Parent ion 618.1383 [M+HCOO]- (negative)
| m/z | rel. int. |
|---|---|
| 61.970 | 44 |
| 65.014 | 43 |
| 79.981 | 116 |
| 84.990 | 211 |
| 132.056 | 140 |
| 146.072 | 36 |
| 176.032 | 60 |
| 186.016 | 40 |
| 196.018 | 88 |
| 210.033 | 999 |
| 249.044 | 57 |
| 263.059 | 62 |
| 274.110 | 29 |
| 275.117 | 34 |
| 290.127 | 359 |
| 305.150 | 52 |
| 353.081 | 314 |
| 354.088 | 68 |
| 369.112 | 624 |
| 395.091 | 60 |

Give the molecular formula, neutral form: C25H22F3N7O4S
Assigned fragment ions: 132.056 C7H6N3-, 84.990 CF3O-, 79.981 H2NO2S-
Note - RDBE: 17
Give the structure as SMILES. CN(c1ccc(NC(=O)Nc2ccc(OC(F)(F)F)cc2)cc1)c1ccnc(Nc2cccc(S(N)(=O)=O)c2)n1
Instrument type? Orbitrap ID-X
Energy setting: NCE 60
